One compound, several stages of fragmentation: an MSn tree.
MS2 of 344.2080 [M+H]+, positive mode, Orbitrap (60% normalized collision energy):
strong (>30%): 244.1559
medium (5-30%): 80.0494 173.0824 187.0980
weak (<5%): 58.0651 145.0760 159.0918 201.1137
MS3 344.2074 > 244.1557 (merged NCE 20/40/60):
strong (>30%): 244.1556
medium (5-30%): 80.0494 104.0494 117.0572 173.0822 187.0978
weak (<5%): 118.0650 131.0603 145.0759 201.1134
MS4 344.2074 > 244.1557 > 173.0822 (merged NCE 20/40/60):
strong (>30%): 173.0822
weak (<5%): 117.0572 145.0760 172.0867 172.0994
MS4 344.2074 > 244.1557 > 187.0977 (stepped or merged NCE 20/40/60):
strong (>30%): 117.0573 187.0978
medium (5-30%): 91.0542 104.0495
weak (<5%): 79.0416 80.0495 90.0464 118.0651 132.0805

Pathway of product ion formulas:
C18H26N5O2+ -(C5H8O2)-> C13H18N5+ -(C4H9N)-> C9H9N4+
C18H26N5O2+ -(C5H8O2)-> C13H18N5+ -(C3H7N)-> C10H11N4+
Formula	C18H25N5O2
Smiles	CC(C)(C)OC(=O)N1CCCN(c2cc(-c3ccncc3)[nH]n2)CC1
